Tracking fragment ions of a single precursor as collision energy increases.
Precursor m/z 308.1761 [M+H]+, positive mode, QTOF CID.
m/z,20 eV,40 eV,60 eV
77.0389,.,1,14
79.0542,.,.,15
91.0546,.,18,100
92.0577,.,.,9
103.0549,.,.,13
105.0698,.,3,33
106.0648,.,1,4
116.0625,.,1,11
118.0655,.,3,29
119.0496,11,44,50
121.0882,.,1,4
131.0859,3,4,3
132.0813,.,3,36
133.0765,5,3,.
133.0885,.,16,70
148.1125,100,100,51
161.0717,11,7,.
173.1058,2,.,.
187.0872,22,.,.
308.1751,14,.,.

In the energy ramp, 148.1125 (C10H14N+) starts as the base peak and 91.0546 (C7H7+) ends as it.
formula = C19H21N3O
smiles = Cc1ccc(-c2nnc(C(C)Nc3cc(C)ccc3C)o2)cc1
